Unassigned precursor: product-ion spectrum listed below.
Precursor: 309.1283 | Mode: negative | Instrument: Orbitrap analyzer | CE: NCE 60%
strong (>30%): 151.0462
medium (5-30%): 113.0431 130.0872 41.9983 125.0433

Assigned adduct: [M-H]-. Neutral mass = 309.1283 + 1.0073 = 310.1356 Da.
How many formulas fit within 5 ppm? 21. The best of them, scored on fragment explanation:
C8H22N8OS2 -0.7 ppm, 87%
C15H22N2O3S +1.5 ppm, 100%
C12H23FN2O4S -2.2 ppm, 100%
C10H23ClN6OS +4.3 ppm, 87%
C9H23N6O2PS +4.8 ppm, 100%
Result: C15H22N2O3S (+1.5 ppm, RDBE 6). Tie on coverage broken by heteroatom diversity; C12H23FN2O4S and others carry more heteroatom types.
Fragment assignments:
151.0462 C8H9NS-, loss of C7H12NO3
125.0433 C7H9S-, loss of C8H12N2O3
41.9983 CNO-, loss of C14H21NO2S; cyanate
Candidate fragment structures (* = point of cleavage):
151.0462 *Nc1sc2c(c1*)CCCC2
All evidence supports C15H22N2O3S with the connectivity CCCCNCC(=O)Nc1sc2c(c1C(=O)O)CCCC2.
